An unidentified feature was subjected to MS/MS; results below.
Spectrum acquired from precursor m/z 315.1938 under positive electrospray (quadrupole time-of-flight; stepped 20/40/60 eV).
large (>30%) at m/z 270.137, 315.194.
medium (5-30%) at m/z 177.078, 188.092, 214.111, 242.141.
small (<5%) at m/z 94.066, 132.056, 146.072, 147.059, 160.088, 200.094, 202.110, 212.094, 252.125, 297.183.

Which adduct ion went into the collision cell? [M+H]+. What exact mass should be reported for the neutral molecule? 314.1855. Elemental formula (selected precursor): C16H23N6O+. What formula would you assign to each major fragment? 270.137 C14H16N5O+; 252.125 C14H14N5+; 242.141 C13H16N5+; 214.111 C11H12N5+; 188.092 C9H10N5+. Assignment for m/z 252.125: C14H14N5+. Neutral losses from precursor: C2H7N (dimethylamine or ethylamine) to 270.137. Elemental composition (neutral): C16H22N6O. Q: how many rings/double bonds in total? 9. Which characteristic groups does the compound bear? amide, piperidine, pyrazole. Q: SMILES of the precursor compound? CCNC(=O)C1CCCN(c2ccc(-n3ccc(C)n3)nn2)C1.
